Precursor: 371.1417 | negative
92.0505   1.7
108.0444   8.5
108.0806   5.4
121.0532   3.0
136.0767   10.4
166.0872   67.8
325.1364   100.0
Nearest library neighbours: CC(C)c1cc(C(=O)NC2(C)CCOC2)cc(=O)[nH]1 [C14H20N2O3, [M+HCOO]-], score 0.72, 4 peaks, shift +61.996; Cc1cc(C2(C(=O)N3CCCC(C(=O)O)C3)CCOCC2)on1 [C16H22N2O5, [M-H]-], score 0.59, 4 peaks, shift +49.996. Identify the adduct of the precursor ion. [M+HCOO]-. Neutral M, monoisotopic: 326.1442. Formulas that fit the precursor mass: C11H20F6N2O2 (+1.8 ppm), C16H20F2N2O3 (-2.2 ppm), C11H24ClFN6S (-6.4 ppm), C9H23ClN8OS (+9.5 ppm), C9H23N6O5P (-10.0 ppm); 42 CHNOPSFCl formulas within 10 ppm. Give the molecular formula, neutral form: C16H20F2N2O3. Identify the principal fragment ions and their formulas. 325.1364 C16H19F2N2O3-, 166.0872 C9H12NO2-, 136.0767 C8H10NO-. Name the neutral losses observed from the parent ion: CH2O2 (formic acid from the adduct) to 325.1364. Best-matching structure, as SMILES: Cc1cc(C2(C(=O)NC3CC4C(C3)C4(F)F)CCOCC2)on1. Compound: N-{6,6-difluorobicyclo[3.1.0]hexan-3-yl}-4-(3-methyl-1,2-oxazol-5-yl)oxane-4-carboxamide. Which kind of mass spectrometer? Bruker timsTOF Pro 2. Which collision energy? stepped 20/40/60 eV. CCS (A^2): 181.0.
